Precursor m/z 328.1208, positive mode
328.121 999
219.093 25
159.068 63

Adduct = [M+H]+
Candidate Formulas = C17H18N3O2P (-0.4 ppm), C10H19ClF5N3O (-0.5 ppm), C18H18ClN3O (-1.0 ppm), C9H22N5O4PS (+1.6 ppm), C15H21NO5S (-1.6 ppm); 20 CHNOPSFCl formulas within 5 ppm
Formula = C18H18ClN3O
Precursor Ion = C18H19ClN3O+
Fragments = 159.068 C7H12ClN2+
Groups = amide, benzene ring, pyrazole, aryl chloride
Smiles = c1ccc2ccc(NC(=O)c3c(Cl)c(CCC)nn3C)cc2c1
Instrument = Orbitrap ID-X
Collision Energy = 20% (normalized)
